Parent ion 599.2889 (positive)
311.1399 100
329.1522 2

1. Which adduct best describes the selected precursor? [2M+Na]+
2. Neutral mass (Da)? 288.1508
3. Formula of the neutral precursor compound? C13H24N2O3S
4. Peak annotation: 311.1399 C13H24N2NaO3S+
5. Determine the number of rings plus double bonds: 3
6. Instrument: Bruker timsTOF Pro 2
7. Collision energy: stepped 20/40/60 eV
8. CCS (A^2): 241.5
